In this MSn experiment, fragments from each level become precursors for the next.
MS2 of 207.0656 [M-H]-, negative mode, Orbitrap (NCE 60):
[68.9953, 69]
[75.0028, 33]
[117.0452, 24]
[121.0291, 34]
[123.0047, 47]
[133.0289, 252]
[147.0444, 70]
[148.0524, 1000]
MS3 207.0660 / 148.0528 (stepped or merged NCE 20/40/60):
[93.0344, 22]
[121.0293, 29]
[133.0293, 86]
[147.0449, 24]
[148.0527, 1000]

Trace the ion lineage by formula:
C11H11O4-, minus C2H3O2 gives C9H8O2-
formula	C11H12O4
smiles	COc1ccc2c(c1)CC(C(=O)O)CO2
